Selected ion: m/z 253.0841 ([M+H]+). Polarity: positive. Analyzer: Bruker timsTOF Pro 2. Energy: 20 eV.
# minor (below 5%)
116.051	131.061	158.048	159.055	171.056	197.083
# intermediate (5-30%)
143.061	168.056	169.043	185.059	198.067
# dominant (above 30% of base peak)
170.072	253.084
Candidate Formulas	C9H17FN2OS2 (+0.8 ppm), C12H8N6O (+3.4 ppm), C12H16N2S2 (+5.3 ppm); 26 CHNOPSFCl formulas within 10 ppm
Formula	C12H8N6O
Smiles	N#CCn1cnc2c(nnn2-c2ccccc2)c1=O
